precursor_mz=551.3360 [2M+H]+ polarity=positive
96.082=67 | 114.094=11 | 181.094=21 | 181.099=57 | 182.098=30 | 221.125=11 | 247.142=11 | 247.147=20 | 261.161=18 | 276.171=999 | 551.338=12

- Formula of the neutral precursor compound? C15H21N3O2
- Write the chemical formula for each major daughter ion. 276.171 C15H22N3O2+; 96.082 C6H10N+
- Compound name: N-{1-aminospiro[2.3]hexan-5-yl}-6-ethyl-2-hydroxy-5-methylpyridine-3-carboxamide
- Connectivity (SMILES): CCc1nc(O)c(C(=O)NC2CC3(C2)CC3N)cc1C
- Instrument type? Bruker timsTOF Pro 2
- Collision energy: 20 eV
- Collision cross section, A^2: 226.2
